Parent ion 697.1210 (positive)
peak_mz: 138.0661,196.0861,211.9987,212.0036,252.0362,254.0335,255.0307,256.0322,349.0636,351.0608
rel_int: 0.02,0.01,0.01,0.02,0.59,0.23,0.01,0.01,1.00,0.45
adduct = [2M+H]+
neutral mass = 348.0560
formula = C14H13ClN6OS
smiles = C=CCn1c(SCc2nc(=O)[nH][nH]2)nnc1-c1cccc(Cl)c1
instrument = Bruker timsTOF Pro 2
collision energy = stepped 20/40/60 eV
ccs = 241.9
